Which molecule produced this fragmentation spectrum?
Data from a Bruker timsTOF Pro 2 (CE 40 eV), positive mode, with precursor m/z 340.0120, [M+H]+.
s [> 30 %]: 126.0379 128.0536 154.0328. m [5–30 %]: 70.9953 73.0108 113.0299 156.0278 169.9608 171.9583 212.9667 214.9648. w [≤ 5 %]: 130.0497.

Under [M+H]+, neutral M equals 340.0120 - 1.0073 = 339.0047 Da.
Allowing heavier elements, C13H14BrN3OS fits at +1.9 ppm (RDBE 8).
Explained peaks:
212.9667 C7H6BrN2O+, loss of C6H9NS
169.9608 C6H5BrN+, loss of C7H10N2OS
154.0328 C7H8NOS+, loss of C6H7BrN2
128.0536 C6H10NS+, loss of C7H5BrN2O
126.0379 C6H8NS+, loss of C7H7BrN2O
113.0299 C5H7NS+, loss of C8H8BrN2O
Explained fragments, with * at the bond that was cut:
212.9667 *C(=O)Nc1ncc(C)cc1Br
169.9608 *c1ncc(C)cc1Br
154.0328 *C(=O)c1sc(CC)nc1C
128.0536 *c1sc(CC)nc1C
Verdict: N-(3-bromo-5-methylpyridin-2-yl)-2-ethyl-4-methyl-1,3-thiazole-5-carboxamide, formula C13H14BrN3OS, SMILES CCc1nc(C)c(C(=O)Nc2ncc(C)cc2Br)s1.
